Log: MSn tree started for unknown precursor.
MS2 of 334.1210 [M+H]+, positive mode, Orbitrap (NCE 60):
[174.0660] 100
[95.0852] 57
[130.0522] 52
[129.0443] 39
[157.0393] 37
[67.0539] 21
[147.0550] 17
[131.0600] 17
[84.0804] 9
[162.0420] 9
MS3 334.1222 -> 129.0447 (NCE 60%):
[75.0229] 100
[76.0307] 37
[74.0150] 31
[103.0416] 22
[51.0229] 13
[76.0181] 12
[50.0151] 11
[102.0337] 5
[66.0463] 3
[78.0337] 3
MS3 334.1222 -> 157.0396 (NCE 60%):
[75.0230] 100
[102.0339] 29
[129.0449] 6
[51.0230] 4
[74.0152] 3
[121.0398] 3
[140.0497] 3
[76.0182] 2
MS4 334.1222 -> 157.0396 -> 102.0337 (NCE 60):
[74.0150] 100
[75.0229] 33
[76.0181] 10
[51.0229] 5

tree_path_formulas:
C16H20N3O3S+ -(C8H15NO3S)-> C8H5N2+
C16H20N3O3S+ -(C7H15NO2S)-> C9H5N2O+ -(C2HNO)-> C7H4N+
Q: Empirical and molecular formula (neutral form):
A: C16H19N3O3S
Q: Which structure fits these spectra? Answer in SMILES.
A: CC1(C)CC(NC(=O)c2ccnc3ccncc23)CCS1(=O)=O
